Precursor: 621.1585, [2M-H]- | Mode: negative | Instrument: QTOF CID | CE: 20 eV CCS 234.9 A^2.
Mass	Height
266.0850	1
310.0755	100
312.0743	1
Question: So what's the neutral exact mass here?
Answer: 311.0827
Question: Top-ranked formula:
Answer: C14H17NO5S
Question: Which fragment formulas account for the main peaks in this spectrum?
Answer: 310.0755 C14H16NO5S-
Question: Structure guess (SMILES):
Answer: OC(=O)C1(C)CCN(C(=O)c2ccc(S(C)(=O)=O)cc2)C1
Question: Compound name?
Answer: 1-(4-methanesulfonylbenzoyl)-3-methylpyrrolidine-3-carboxylic acid
